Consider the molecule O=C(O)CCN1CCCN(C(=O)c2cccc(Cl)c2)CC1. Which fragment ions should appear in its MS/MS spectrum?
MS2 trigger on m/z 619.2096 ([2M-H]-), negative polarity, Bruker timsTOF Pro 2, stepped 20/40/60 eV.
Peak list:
abundant [> 30 %]: m/z 309.101 [C15H18ClN2O3-]
less abundant [5–30 %]: m/z 201.103 [C12H13N2O-],237.080 [C12H14ClN2O-]
low abundance [≤ 5 %]: m/z 154.006 [C7H5ClNO-]
